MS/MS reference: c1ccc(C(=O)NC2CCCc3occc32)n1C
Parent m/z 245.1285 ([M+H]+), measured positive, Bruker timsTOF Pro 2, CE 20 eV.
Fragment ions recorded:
strong (>30%): 121.065
medium (5-30%): 72.081 93.071 108.045 109.053 126.054 174.024
weak (<5%): 103.056 110.063 125.073 167.097
CCS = 153.3
